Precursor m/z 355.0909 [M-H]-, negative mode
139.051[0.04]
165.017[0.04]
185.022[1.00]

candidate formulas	C16H15F3N2O4 (-0.6 ppm), C27H13F (-5.5 ppm), C13H15F2N6O2P (+5.5 ppm), C14H13ClN10 (-8.8 ppm); 113 CHNOPSFCl formulas within 10 ppm
formula	C16H15F3N2O4
smiles	FC(F)(F)c1cccc(CC(=O)OCc2cc(=O)n(C)c(=O)n2C)c1
name	(1,3-dimethyl-2,6-dioxo-1,2,3,6-tetrahydropyrimidin-4-yl)methyl 2-[3-(trifluoromethyl)phenyl]acetate
instrument	Bruker timsTOF Pro 2
collision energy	40 eV
ccs	182.0
